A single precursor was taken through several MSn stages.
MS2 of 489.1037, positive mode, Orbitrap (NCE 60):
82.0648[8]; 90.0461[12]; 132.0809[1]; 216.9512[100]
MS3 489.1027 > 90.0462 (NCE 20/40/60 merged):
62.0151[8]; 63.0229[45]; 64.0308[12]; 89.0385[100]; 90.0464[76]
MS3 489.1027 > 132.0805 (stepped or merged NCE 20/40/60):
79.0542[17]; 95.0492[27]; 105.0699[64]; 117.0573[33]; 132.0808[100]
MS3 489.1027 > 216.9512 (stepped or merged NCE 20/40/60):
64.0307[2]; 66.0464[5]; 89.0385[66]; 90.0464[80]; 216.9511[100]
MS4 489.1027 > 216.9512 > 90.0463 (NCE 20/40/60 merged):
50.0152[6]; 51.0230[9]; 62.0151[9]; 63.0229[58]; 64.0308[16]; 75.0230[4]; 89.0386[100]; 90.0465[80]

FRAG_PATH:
C23H26IN2O2+ -(C16H20IN2O2)-> C7H6+
C23H26IN2O2+ -(C14H16INO2)-> C9H10N+
C23H26IN2O2+ -(C16H20N2O2)-> C7H6I+ -(I)-> C7H6+
- The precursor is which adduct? [M+H]+
- Deduce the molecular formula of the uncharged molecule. C23H25IN2O2
- Structure, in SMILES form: O=C1CCC(c2ccccc2)(C2CCN(Cc3ccc(I)cc3)CC2)C(=O)N1
- Proper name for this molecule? mAChR-IN-1
